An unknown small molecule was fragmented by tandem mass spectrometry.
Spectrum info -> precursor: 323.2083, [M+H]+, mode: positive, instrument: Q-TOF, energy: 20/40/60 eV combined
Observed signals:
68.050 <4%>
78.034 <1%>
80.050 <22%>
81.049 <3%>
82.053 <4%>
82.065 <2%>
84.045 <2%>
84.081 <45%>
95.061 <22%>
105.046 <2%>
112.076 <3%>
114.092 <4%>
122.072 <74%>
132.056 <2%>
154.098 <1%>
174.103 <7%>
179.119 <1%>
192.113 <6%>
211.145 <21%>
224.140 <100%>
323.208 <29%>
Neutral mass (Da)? 322.2005. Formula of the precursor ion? C16H27N4O3+. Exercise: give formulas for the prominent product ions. 224.140 C11H18N3O2+, 211.145 C11H19N2O2+, 192.113 C10H14N3O+, 174.103 C10H12N3+, 122.072 C6H8N3+, 95.061 C5H7N2+, 84.081 C5H10N+, 80.050 C5H6N+. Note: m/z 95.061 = C5H7N2+. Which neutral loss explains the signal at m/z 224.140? C5H9NO. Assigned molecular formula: C16H26N4O3. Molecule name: 3-{[(2S,4S)-4-methoxy-2-(pyrrolidine-1-carbonyl)pyrrolidin-1-yl]methyl}-5-propyl-1,2,4-oxadiazole. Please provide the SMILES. CCCc1nc(CN2CC(OC)CC2C(=O)N2CCCC2)no1.
